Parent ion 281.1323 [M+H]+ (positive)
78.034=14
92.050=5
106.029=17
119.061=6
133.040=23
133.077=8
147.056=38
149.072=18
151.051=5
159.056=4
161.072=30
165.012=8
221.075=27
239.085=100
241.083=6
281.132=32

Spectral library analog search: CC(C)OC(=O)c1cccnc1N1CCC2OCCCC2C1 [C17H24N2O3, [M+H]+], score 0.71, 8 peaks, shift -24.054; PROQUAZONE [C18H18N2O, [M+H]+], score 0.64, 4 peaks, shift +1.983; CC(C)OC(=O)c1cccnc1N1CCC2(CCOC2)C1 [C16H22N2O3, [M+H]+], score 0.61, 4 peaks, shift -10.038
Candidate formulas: C14H17F5 (-0.1 ppm), C14H20N2O2S (+1.7 ppm), C13H25ClO2S (-4.8 ppm); 23 CHNOPSFCl formulas within 10 ppm
Which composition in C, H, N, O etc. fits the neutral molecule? C14H20N2O2S
Formula, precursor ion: C14H21N2O2S+
Main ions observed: 239.085 C11H15N2O2S+; 221.075 C11H13N2OS+; 161.072 C9H9N2O+; 147.056 C8H7N2O+; 133.040 C7H5N2O+
Which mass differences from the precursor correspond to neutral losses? C3H6 (propene) to 239.085
Substructure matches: ester; thioether; pyridine
Best-matching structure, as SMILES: CC(C)OC(=O)c1cccnc1N1CCCSCC1
MS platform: Bruker timsTOF Pro 2
Energy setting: stepped 20/40/60 eV
Collision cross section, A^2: 163.4
